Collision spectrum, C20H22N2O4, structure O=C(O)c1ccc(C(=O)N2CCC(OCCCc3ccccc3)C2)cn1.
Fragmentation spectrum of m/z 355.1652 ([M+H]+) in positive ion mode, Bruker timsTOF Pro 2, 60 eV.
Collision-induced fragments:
167.073  100
91.055  80
195.069  63
180.082  23
166.067  20
141.070  19
68.050  19
181.089  17
127.055  15
178.079  13
128.062  11
129.071  10
115.055  10
179.084  9
117.070  8
CCS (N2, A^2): 180.0
